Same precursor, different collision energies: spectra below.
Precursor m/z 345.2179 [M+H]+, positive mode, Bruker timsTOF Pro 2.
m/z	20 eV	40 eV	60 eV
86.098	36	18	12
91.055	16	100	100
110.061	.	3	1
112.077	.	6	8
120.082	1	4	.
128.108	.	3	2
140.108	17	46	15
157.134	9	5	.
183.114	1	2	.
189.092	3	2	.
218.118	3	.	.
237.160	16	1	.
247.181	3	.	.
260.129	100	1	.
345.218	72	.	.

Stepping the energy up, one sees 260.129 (C15H18NO3+) lose its lead to 91.055 (C7H7+).
1. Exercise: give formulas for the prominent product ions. 260.129 C15H18NO3+, 237.160 C13H21N2O2+, 140.108 C8H14NO+, 91.055 C7H7+, 86.098 C5H12N+
2. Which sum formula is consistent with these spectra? C20H28N2O3
3. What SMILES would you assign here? O=C(NCCC(=O)N1CCCCC1)C1CC(OCc2ccccc2)C1
4. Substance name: 3-(benzyloxy)-N-[3-oxo-3-(piperidin-1-yl)propyl]cyclobutane-1-carboxamide
